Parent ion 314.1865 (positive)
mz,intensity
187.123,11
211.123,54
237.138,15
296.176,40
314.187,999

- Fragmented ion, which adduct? [M+H]+
- Deduce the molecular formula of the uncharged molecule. C18H23N3O2
- What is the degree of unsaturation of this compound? 9
- Name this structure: rac-2-[(3R,4S)-4-hydroxy-1-(5,7,8-trimethylisoquinolin-1-yl)pyrrolidin-3-yl]acetamide
- Predicted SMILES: Cc1cc(C)c2ccnc(N3CC(O)C(CC(N)=O)C3)c2c1C
- Instrument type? Orbitrap ID-X
- Which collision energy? NCE 20%
